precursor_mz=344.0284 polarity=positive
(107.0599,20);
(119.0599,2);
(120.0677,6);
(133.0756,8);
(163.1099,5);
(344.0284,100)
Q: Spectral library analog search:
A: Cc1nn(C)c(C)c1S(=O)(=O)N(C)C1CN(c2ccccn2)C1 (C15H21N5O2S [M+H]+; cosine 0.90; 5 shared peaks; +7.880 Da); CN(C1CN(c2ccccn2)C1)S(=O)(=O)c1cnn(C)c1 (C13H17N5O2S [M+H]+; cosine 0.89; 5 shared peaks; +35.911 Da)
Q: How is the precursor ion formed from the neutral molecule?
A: [M+H]+
Q: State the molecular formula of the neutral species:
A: C13H14ClN3O2S2
Q: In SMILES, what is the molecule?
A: c1(N2CC(N(C)S(=O)(=O)c3ccc(Cl)s3)C2)ccccn1
Q: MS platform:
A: Orbitrap ID-X
Q: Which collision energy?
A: NCE 20
